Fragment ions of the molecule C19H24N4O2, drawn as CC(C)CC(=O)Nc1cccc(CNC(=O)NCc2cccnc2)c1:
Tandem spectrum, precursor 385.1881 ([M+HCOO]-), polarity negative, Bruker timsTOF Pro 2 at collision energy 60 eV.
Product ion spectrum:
121.0772 = 999; 205.1343 = 498; 147.0562 = 181; 119.0611 = 138; 92.0507 = 91; 205.1436 = 83; 132.0444 = 67
